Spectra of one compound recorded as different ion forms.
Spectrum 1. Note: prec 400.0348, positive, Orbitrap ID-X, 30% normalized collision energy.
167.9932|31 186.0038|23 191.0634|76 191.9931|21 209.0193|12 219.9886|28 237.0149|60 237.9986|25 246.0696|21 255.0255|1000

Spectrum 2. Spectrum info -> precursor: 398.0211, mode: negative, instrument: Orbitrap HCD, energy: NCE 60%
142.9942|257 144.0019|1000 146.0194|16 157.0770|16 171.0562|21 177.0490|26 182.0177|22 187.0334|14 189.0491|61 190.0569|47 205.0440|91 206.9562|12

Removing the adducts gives 399.0275 from 400.0348 as [M+H]+; 399.0284 from 398.0211 as [M-H]-.
formula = C16H15ClFN3O2S2
fragments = from the [M+H]+ precursor, 255.0255 C10H11N2O2S2+, 237.0149 C10H9N2OS2+
smiles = Cc1cc(-c2c(C)sc(C)c2S(=O)(=O)Nc2ccc(F)c(Cl)c2)n[nH]1
